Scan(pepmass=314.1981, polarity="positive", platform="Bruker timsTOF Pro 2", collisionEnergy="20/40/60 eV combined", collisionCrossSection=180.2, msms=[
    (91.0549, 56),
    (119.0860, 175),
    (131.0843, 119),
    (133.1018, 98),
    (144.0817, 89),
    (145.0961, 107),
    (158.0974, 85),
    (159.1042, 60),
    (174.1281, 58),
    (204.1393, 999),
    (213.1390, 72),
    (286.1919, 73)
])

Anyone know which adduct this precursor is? [M+H]+. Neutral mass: 313.1903. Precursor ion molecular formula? C17H24N5O+. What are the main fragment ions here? 204.1393 C13H18NO+; 174.1281 C12H16N+; 159.1042 C11H13N+; 158.0974 C11H12N+; 144.0817 C10H10N+; 133.1018 C10H13+; 131.0843 C10H11+; 119.0860 C9H11+. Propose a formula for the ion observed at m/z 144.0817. C10H10N+. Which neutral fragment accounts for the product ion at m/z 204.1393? C4H6N4. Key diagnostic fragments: 91.0549 = benzyl/tropylium. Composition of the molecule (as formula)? C17H23N5O. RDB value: 9. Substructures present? tertiary amine, benzene ring, morpholine. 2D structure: Cc1ccc(C2CN(Cc3nnnn3C3CC3)CCO2)c(C)c1.
